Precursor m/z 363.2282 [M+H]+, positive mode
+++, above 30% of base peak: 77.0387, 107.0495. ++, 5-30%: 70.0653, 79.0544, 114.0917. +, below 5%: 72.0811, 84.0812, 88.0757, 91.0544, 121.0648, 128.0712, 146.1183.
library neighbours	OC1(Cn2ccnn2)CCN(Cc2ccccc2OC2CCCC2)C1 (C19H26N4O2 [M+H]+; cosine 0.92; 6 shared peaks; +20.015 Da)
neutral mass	362.2206
candidate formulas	C20H36ClFS (-0.3 ppm), C20H30N2O4 (+1.0 ppm), C19H33F2O2P (+6.4 ppm), C20H30F4O (-6.5 ppm); 31 CHNOPSFCl formulas within 10 ppm
formula	C20H30N2O4
fragments	146.1183 C7H16NO2+; 114.0917 C6H12NO+; 107.0495 C7H7O+; 79.0544 C6H7+; 77.0387 C6H5+; 70.0653 C4H8N+
smiles	COCC1CN(C(=O)NCc2ccccc2OC2CCCC2)CC(C)O1
instrument	Bruker timsTOF Pro 2
collision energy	60 eV
ccs	185.4
